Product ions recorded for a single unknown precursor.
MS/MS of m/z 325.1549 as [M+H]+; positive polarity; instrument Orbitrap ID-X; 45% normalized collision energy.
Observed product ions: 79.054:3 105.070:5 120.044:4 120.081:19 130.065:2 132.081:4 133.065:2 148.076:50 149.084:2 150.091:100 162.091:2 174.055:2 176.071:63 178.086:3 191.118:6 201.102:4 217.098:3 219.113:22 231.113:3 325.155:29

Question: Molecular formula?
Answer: C19H20N2O3
Question: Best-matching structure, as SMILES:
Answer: O=C(c1cc(=O)[nH]c2c1CCCC2)N1CCOc2ccccc2C1
